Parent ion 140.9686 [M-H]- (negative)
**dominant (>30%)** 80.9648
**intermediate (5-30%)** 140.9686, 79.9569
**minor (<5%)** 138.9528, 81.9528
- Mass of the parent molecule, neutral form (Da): 141.9758
- Which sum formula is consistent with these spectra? C2H6O3S2
- Label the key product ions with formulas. 80.9648 HO3S-; 79.9569 O3S-
- To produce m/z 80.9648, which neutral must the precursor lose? C2H4S
- How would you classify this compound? Organic acids and derivatives > Organic sulfonic acids and derivatives > Organosulfonic acids and derivatives
- Structural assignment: O=S(=O)(O)CCS
- Which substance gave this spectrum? 2-Mercaptoethanesulfonic acid
- Instrument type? Orbitrap ID-X
- CE: NCE 20/30/60 merged
